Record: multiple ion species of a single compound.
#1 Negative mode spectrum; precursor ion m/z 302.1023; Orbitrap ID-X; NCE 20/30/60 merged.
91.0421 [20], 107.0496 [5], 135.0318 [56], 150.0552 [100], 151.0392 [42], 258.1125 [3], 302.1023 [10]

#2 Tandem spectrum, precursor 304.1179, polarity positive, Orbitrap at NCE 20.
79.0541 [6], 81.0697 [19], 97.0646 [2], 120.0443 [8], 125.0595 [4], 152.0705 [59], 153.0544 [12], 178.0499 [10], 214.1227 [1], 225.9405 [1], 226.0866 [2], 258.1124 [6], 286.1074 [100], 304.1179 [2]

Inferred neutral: 303.1096 from 302.1023 as [M-H]-; 303.1106 from 304.1179 as [M+H]+
- MolecularFormula: C16H17NO5
- Assign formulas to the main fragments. from the [M+H]+ precursor, 286.1074 C16H16NO4+, 178.0499 C9H8NO3+, 153.0544 C8H9O3+, 152.0705 C8H10NO2+, 81.0697 C6H9+
- Compound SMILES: COC(=O)c1ccc(NC(=O)C2CC=CCC2C(=O)O)cc1
